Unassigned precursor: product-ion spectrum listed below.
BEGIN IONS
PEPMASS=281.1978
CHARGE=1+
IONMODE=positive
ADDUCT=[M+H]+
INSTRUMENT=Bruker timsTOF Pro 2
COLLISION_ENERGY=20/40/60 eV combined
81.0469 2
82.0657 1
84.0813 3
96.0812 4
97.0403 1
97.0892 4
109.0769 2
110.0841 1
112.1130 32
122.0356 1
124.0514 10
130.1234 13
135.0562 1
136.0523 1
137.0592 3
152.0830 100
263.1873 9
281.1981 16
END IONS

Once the [M+H]+ adduct is accounted for, M = 281.1978 - 1.0073 = 280.1905 Da.
The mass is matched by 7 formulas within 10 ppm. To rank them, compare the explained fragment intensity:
C14H24N4O2 +2.1 ppm, 100%
C12H29N2O3P -3.8 ppm, 93%
C9H25ClN8 +5.2 ppm, 89%
C11H25FN4O3 -1.9 ppm, 87%
C13H29ClN2O2 -4.4 ppm, 72%
Fragment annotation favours C14H24N4O2, with a +2.1 ppm error and RDBE of 5.
Sub-formulas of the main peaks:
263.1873 C14H23N4O+, loss of water (H2O)
152.0830 C7H10N3O+, loss of C7H15NO
130.1234 C7H16NO+, loss of C7H9N3O
124.0514 C5H6N3O+, loss of C9H19NO
112.1130 C7H14N+, loss of C7H11N3O2
97.0892 C6H11N+, loss of C8H14N3O2
96.0812 C6H10N+, loss of C8H15N3O2
Taken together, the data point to CCc1nn(C)cc1NC(=O)N1CCCC1C(C)(C)O (C14H24N4O2).
